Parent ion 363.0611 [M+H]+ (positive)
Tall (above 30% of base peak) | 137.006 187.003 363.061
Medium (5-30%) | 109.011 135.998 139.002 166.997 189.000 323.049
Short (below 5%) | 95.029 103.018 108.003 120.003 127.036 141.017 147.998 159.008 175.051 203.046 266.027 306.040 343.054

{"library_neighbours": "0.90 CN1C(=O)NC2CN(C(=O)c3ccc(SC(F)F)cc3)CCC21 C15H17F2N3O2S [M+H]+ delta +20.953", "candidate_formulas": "C17H12F2N2O3S (+0.4 ppm), C10H16ClF5O6 (-4.8 ppm), C10H17F2N2O6PS (+7.0 ppm), C11H12ClF5N4O2 (-8.5 ppm); 158 CHNOPSFCl formulas within 10 ppm", "formula": "C17H12F2N2O3S", "name": "4-[(difluoromethyl)sulfanyl]-N-(2-methyl-1,3-dioxo-2,3-dihydro-1H-isoindol-5-yl)benzamide", "smiles": "CN1C(=O)c2ccc(NC(=O)c3ccc(SC(F)F)cc3)cc2C1=O", "instrument": "Bruker timsTOF Pro 2", "collision_energy": "20/40/60 eV combined", "ccs": "189.9"}
